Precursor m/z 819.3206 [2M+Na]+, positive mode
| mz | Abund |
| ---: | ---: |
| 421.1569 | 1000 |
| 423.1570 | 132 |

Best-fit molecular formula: C22H26N2O3S. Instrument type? Bruker timsTOF Pro 2. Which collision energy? 40 eV. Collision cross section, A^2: 273.6.
